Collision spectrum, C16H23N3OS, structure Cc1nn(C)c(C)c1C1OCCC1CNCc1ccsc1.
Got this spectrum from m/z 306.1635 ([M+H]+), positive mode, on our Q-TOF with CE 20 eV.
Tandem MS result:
mz;relative abundance;annotation
181.134;1000;C10H17N2O+
306.165;399;C16H24N3OS+
126.037;276;C6H8NS+
97.011;129;C5H5S+
111.093;103;C6H11N2+
